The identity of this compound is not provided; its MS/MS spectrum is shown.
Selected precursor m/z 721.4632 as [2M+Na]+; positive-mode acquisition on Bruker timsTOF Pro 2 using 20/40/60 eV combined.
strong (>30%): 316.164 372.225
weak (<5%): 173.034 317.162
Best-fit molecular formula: C19H31N3O3
Can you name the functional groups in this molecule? methoxy; urea; pyridine
Proposed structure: COCC1CCCN(C(=O)NCc2cccc(OC(C)(C)C)n2)CC1
